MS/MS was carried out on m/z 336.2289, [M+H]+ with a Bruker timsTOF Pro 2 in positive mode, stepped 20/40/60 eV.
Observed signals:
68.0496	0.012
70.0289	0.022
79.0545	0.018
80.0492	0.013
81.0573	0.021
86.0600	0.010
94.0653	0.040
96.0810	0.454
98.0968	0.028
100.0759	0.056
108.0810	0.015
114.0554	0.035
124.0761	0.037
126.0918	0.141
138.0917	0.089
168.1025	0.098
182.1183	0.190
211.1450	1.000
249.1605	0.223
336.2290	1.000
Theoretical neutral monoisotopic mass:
335.2209
What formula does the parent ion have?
C18H30N3O3+
What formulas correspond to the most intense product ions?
249.1605 C14H21N2O2+, 211.1450 C11H19N2O2+, 182.1183 C10H16NO2+, 168.1025 C9H14NO2+, 138.0917 C8H12NO+, 126.0918 C7H12NO+, 100.0759 C5H10NO+, 96.0810 C6H10N+
Which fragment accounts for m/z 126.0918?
C7H12NO+
What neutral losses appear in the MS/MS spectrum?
C4H9NO (morpholine) to 249.1605
Any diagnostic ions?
100.0759 = methylene-morpholinium
Identify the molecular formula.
C18H29N3O3
Sum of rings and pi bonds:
6
What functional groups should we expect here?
amide; tertiary amine; piperidine; morpholine
What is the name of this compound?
4-{1-[(5-tert-butyl-1,3-oxazol-2-yl)methyl]piperidine-4-carbonyl}morpholine
Putative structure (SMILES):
CC(C)(C)c1cnc(CN2CCC(C(=O)N3CCOCC3)CC2)o1
